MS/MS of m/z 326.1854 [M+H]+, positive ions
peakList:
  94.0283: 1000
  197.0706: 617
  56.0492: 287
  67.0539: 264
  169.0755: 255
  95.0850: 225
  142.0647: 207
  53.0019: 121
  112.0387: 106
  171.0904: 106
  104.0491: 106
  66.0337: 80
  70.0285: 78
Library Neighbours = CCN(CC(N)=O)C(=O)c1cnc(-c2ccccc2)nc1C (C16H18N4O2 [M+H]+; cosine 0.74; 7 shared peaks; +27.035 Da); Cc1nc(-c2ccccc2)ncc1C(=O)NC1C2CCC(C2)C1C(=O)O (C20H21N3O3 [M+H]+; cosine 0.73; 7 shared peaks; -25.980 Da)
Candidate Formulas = C16H27ClF3N (-0.9 ppm), C19H23N3O2 (-2.8 ppm), C13H28ClN3O4 (+4.0 ppm); 14 CHNOPSFCl formulas within 5 ppm
Formula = C19H23N3O2
Fragments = 197.0706 C12H9N2O+, 67.0539 C5H7+, 56.0492 C3H6N+
Smiles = n1c(-c2ccccc2)ncc(C(=O)NC2CCC(CO)CC2)c1C
Instrument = Orbitrap ID-X
Collision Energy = 60% (normalized)
